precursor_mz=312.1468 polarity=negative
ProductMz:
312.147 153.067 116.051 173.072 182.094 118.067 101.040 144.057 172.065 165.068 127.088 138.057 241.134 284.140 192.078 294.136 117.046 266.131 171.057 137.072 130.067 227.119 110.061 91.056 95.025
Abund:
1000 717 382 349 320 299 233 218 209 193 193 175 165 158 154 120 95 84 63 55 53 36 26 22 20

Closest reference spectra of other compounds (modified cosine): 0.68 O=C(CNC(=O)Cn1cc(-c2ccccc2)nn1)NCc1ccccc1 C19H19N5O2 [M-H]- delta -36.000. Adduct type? [M-H]-. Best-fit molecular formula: C16H19N5O2. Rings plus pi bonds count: 10. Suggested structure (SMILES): NC(=O)C1(NC(=O)Cn2cc(-c3ccccc3)nn2)CCCC1. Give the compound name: 1-[2-(4-phenyl-1H-1,2,3-triazol-1-yl)acetamido]cyclopentane-1-carboxamide. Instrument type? Bruker timsTOF Pro 2. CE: 20/40/60 eV combined. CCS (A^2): 179.0.
